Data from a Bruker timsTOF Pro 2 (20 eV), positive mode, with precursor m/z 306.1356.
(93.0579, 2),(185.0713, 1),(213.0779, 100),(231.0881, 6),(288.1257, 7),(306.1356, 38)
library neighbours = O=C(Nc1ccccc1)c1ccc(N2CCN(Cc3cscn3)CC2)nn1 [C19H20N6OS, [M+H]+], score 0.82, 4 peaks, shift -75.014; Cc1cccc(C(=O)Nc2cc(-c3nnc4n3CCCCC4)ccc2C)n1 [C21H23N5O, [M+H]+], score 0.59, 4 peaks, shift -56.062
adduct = [M+H]+
neutral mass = 305.1277
candidate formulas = C17H15N5O (+2.2 ppm), C15H20N3O2P (-3.2 ppm), C16H20ClN3O (-3.8 ppm), C8H22Cl2FN7 (-4.8 ppm), C7H21F2N7S2 (+5.0 ppm); 30 CHNOPSFCl formulas within 10 ppm
formula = C17H15N5O
fragments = 288.1257 C17H14N5+; 213.0779 C11H9N4O+
smiles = O=C(Nc1ccccc1)c1ccc(NCc2ccncc2)nn1
